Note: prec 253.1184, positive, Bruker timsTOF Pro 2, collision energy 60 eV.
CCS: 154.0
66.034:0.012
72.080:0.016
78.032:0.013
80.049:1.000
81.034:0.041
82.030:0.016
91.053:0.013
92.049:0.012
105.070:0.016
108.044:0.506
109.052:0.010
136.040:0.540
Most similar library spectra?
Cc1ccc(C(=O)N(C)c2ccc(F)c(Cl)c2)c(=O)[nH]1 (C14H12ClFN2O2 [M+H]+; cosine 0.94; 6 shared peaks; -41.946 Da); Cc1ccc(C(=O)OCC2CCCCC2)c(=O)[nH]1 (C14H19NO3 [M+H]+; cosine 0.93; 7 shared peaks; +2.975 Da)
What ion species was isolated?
[M+H]+
What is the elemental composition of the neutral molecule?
C12H16N2O4
Can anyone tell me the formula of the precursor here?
C12H17N2O4+
Connectivity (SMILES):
CCCN(CC(=O)O)C(=O)c1ccc(C)[nH]c1=O
